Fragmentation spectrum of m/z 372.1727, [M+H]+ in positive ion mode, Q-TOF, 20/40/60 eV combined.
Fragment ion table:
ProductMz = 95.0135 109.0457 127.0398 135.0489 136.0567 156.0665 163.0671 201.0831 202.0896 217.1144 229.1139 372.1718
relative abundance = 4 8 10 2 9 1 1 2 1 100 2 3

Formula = C20H22FN3O3
Rdbe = 11
Groups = ester, amide, methoxy, benzene ring, imidazole, aryl fluoride
Smiles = COC(=O)C1(C(=O)N2CC(C)(C)C2c2nccn2-c2ccc(F)cc2)CC1
